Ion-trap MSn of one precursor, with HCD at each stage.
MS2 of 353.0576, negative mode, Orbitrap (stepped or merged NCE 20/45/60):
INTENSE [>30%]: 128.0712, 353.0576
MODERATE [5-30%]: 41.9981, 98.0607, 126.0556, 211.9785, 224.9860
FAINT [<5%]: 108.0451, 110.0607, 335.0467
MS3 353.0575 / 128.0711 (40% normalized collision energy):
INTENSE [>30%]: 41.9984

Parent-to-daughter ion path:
C15H15Cl2N4O2-, minus C9H5Cl2N3 gives C6H10NO2-
Ion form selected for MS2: [M-H]-
Candidate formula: C15H16Cl2N4O2
Elucidated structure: NC(=O)C1(CNc2cnc3cc(Cl)c(Cl)cc3n2)CCOCC1
